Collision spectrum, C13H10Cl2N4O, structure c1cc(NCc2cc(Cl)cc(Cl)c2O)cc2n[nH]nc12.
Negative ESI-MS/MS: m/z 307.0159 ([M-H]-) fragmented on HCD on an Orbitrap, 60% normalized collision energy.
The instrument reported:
S [> 30 %] | 104.0376 / 133.0516
M [5–30 %] | 64.0188 / 105.0453
W [≤ 5 %] | 65.0140
